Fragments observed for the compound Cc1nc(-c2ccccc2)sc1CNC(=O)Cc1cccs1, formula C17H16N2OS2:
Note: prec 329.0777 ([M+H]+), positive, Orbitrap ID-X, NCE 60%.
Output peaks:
30-100% | 188.0528 [C11H10NS+],121.0106,85.0105 [C4H5S+]
5-30% | 231.0590 [C12H11N2OS+],189.0607 [C11H11NS+],176.0529 [C10H10NS+],104.0494,102.0371,97.0105 [C5H5S+],68.0494,44.9793
0-5% | 73.0105
